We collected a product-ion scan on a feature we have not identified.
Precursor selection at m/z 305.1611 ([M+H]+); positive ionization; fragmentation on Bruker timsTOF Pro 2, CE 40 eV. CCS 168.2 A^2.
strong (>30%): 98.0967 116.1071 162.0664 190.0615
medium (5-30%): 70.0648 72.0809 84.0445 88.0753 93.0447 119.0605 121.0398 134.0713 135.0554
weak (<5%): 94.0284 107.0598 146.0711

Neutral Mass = 304.1535
Precursor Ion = C15H21N4O3+
Fragments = 190.0615 C9H8N3O2+; 162.0664 C8H8N3O+; 121.0398 C6H5N2O+; 116.1071 C6H14NO+; 98.0967 C6H12N+
Formula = C15H20N4O3
Rdbe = 8
Groups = urea, furan, pyrazole
Smiles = CC1COCCCN1C(=O)Nc1cn(C)nc1-c1ccco1
Name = N-[3-(furan-2-yl)-1-methyl-1H-pyrazol-4-yl]-3-methyl-1,4-oxazepane-4-carboxamide
